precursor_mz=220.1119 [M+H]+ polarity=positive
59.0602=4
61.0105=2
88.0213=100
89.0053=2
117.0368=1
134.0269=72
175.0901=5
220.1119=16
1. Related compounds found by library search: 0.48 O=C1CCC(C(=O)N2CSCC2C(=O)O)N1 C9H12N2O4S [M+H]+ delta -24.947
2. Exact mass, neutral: 219.1041
3. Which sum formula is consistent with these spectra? C8H17N3O2S
4. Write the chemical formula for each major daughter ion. 175.0901 C7H15N2OS+, 134.0269 C4H8NO2S+, 88.0213 C3H6NS+, 59.0602 C2H7N2+
5. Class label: Organic acids and derivatives / Carboxylic acids and derivatives
6. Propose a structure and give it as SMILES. C(C)(N)=NCCSCCC(N)C(=O)O
7. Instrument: Orbitrap ID-X
8. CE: stepped or merged NCE 20/30/60
